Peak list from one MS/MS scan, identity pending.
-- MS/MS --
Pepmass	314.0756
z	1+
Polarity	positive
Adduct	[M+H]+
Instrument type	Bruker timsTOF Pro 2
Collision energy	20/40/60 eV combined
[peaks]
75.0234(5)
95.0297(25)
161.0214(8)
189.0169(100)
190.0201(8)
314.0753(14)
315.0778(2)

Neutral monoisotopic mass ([M+H]+): 314.0756 - 1.0073 = 313.0683 Da
formula_candidates=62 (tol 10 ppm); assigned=C13H10F3N3O3; error=+2.9 ppm; rdbe=9
Annotated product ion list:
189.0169 C8H4F3O2+, loss of C5H7N3O
161.0214 C7H4F3O+, loss of C6H7N3O2
75.0234 C6H3+, loss of C7H8F3N3O3
Likely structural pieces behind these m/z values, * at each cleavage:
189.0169 *C(=O)c1ccc(OC(F)(F)F)cc1
161.0214 *c1ccc(OC(F)(F)F)cc1
75.0234 *c1ccc(*)cc1
The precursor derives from N-(6-methyl-2-oxo-1,2-dihydropyrimidin-4-yl)-4-(trifluoromethoxy)benzamide (C13H10F3N3O3), SMILES Cc1cc(NC(=O)c2ccc(OC(F)(F)F)cc2)nc(=O)[nH]1.
